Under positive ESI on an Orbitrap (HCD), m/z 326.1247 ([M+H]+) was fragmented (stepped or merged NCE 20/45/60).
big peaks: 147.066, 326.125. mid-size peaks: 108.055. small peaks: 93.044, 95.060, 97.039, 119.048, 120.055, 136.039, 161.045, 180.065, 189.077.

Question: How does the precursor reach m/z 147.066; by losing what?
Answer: C9H9NO3
Question: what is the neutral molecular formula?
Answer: C16H15N5O3
Question: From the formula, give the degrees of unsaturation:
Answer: 12
Question: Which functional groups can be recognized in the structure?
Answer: amide, benzene ring, imidazole
Question: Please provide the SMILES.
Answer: O=C(CCNc1cnc2cnccn12)Nc1ccc2c(c1)OCO2
Question: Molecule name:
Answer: N-(2H-1,3-BENZODIOXOL-5-YL)-3-({IMIDAZO[1,2-A]PYRAZIN-3-YL}AMINO)PROPANAMIDE
